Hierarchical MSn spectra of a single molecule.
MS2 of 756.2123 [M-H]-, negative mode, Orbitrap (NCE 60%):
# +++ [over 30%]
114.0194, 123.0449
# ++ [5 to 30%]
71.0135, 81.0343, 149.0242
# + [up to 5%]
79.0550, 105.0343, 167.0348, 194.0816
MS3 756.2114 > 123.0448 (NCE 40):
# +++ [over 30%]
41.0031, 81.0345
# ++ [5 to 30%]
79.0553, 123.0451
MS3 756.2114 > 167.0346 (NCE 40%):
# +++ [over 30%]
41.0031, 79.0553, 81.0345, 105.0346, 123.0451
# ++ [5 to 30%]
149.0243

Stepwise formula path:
C36H38NO17- -(C29H31NO15)-> C7H7O2-
C36H38NO17- -(C28H31NO13)-> C8H7O4-
1. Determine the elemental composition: C36H39NO17
2. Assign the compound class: Phenylpropanoids and polyketides > Tannins > Hydrolyzable tannins
3. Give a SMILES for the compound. C1(OC(C)=O)C(Oc2cc(OC(=O)c3c(C)cc(OC)cc3O)cc(C)c2C(=O)Oc2cc(C)c(C(=O)NC(C)C(=O)O)c(O)c2)OC(CO)C(O)C1O
4. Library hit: Amidepsine I
